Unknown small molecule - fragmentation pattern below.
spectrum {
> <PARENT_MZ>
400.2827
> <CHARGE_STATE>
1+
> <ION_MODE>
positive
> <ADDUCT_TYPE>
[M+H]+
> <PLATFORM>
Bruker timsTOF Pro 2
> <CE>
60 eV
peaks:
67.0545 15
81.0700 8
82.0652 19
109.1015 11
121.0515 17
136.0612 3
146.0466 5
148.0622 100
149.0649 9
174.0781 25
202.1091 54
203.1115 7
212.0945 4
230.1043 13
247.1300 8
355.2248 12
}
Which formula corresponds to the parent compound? C21H33N7O
In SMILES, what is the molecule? CN(C)C1(CNC(=O)C2CCN(c3ccc4nncn4n3)CC2)CCCCCC1
